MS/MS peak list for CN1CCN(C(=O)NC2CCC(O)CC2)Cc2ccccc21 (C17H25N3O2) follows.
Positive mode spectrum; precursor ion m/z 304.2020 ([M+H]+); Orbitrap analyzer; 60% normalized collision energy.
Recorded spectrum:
"146.096","999"[C10H12N+] "134.096","753"[C9H12N+] "131.073","490"[C9H9N+] "120.081","368"[C8H10N+] "44.049","124"[C2H6N+] "121.088","117"[C8H11N+] "132.081","117"[C9H10N+] "87.055","112"[C3H7N2O+] "81.070","102"[C6H9+] "118.065","69"[C8H8N+] "58.065","67"[C3H8N+] "105.070","59"[C8H9+]
